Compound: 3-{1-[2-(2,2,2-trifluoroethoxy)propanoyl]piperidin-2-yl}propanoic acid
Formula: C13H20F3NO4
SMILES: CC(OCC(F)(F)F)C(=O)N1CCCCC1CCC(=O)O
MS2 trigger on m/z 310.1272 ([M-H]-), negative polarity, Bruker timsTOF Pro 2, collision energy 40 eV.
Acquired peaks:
68.996 [18%] / 79.000 [25%] / 82.030 [14%] / 85.066 [4%] / 99.006 [10%] / 110.025 [9%] / 110.062 [6%] / 130.030 [9%]
134.098 [8%] / 138.093 [7%] / 156.103 [100%] / 166.124 [13%] / 178.124 [18%] / 198.095 [3%] / 198.129 [16%] / 206.119 [6%]
CCS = 176.8
